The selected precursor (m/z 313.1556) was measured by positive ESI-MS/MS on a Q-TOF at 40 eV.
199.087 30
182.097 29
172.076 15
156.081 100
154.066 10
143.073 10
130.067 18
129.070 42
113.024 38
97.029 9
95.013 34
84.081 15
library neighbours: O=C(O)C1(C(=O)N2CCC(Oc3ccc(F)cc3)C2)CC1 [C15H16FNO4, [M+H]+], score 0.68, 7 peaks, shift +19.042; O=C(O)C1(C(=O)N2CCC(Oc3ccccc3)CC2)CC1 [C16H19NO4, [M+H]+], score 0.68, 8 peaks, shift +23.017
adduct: [M+H]+
formula: C18H20N2O3
precursor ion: C18H21N2O3+
diagnostic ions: 130.067 = indolylmethyl (quinolinium), 84.081 = tetrahydropyridinium (piperidine type)
smiles: O=C(O)C1(C(=O)N2CCC(c3c[nH]c4ccccc34)CC2)CC1
